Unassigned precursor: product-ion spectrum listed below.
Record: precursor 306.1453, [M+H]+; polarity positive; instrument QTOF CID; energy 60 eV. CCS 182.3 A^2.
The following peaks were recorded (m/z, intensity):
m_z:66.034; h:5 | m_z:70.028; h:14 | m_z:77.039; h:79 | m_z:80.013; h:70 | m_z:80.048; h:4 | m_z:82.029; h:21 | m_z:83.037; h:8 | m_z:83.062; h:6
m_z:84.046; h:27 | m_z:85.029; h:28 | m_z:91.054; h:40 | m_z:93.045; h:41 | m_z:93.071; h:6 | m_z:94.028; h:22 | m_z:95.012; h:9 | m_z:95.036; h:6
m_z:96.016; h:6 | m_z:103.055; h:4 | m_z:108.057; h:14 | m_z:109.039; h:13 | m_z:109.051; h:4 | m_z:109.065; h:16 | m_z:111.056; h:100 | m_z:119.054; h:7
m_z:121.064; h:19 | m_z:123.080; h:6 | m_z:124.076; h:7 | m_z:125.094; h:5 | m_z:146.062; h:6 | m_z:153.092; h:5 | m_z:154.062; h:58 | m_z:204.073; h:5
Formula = C15H19N3O4
Smiles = CCc1ccc(C(COC)NC(=O)c2ccc(=O)n(C)n2)o1
Name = N-[1-(5-ethylfuran-2-yl)-2-methoxyethyl]-1-methyl-6-oxo-1,6-dihydropyridazine-3-carboxamide
